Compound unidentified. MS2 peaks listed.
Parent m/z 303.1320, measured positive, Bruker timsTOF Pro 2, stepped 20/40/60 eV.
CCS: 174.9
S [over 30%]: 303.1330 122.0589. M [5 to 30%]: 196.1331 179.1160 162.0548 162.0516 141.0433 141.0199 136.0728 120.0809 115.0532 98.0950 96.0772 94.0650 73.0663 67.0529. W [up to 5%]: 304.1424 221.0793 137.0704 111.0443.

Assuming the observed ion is [M+Na]+, M is 303.1320 - 22.9892 = 280.1428 Da.
18 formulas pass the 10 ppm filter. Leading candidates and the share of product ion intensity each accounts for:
C14H20N2O4 +1.7 ppm, 93%
C15H16N6 -3.1 ppm, 74%
C8H21N6O3P +5.4 ppm, 52%
C12H17FN6O -7.2 ppm, 93%
C14H21ClN4 -9.6 ppm, 74%
Result: C14H20N2O4 (+1.7 ppm, RDBE 6). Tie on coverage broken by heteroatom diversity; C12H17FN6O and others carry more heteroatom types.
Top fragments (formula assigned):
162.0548 C9H8NO2+, loss of C5H12NNaO2
162.0516 C7H9NNaO2+, loss of C7H11NO2
141.0433 C7H6N2Na+, loss of C7H14O4
136.0728 C6H11NNaO+, loss of C8H9NO3
122.0589 C7H8NO+, loss of C7H12NNaO3
98.0950 C6H12N+, loss of C8H8NNaO4
96.0772 C4H11NNa+, loss of C10H9NO4
94.0650 C6H8N+, loss of C8H12NNaO4
73.0663 C4H9O+, loss of C10H11N2NaO3
Each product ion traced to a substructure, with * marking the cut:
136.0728 *CN(*)C1CCOCC1
122.0589 *C(=O)c1ccc(C)n1C
94.0650 *c1ccc(C)n1C
73.0663 *CCOCC*
What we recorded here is 2-[1-(1,5-dimethyl-1H-pyrrol-2-yl)-N-(oxan-4-yl)formamido]acetic acid, with formula C14H20N2O4 and SMILES Cc1ccc(C(=O)N(CC(=O)O)C2CCOCC2)n1C.
